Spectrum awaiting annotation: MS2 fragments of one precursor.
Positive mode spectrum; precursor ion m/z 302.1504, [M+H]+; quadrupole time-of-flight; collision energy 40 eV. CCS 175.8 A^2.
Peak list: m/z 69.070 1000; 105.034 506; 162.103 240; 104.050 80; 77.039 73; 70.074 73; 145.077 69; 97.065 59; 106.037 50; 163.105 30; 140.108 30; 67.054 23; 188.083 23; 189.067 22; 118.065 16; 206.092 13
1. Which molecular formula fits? C16H19N3O3
2. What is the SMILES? O=C(NCCOc1nnc(-c2ccccc2)o1)C1CCCC1
